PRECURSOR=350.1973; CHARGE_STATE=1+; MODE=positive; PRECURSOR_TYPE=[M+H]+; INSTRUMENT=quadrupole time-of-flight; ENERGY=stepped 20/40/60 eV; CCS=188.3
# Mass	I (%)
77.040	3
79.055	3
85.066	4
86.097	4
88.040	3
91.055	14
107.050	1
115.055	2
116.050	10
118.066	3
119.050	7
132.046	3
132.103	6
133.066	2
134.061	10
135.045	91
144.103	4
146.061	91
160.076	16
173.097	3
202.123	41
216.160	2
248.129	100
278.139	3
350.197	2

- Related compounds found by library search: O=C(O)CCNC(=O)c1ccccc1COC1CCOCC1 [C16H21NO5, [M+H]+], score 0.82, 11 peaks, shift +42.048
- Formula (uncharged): C19H27NO5
- Top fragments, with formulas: 248.129 C14H18NO3+, 202.123 C13H16NO+, 160.076 C10H10NO+, 146.061 C9H8NO+, 135.045 C8H7O2+, 134.061 C8H8NO+, 116.050 C8H6N+, 91.055 C7H7+
- What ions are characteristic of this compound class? 91.055 = benzyl/tropylium, 86.097 = leucine/isoleucine immonium
- What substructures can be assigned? carboxylic acid; amide; benzene ring
- Proposed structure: c1ccc(COC2CCOCC2)c(C(=O)NC(CC(C)C)C(=O)O)c1
